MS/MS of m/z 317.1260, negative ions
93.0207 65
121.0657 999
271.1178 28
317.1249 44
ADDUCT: [M+HCOO]-
CANDIDATE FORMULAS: C6H18ClFN8O (+0.7 ppm), C9H19F3N4S (-1.7 ppm), C14H16N4O2 (+1.7 ppm), C11H20ClF3N2 (+4.0 ppm), C6H21ClN8S (-7.5 ppm); 20 CHNOPSFCl formulas within 10 ppm
FORMULA: C14H16N4O2
SMILES: Cc1cc(C)cc(OCC(O)Cn2cnc(C#N)n2)c1
INSTRUMENT: Bruker timsTOF Pro 2
COLLISION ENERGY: 20 eV
CCS: 177.8
